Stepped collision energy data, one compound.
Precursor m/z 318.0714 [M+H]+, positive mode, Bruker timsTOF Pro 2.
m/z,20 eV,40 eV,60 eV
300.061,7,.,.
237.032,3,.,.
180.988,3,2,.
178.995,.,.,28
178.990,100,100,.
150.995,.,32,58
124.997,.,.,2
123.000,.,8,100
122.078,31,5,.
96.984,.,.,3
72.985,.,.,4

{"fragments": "150.995 C8H4ClO+; 123.000 C7H4Cl+; 122.078 C5H10F2N+", "formula": "C14H14ClF2NO3", "name": "7-chloro-N-(2,2-difluoroethyl)-N-(2-hydroxypropyl)-1-benzofuran-4-carboxamide", "smiles": "CC(O)CN(CC(F)F)C(=O)c1ccc(Cl)c2occc12"}
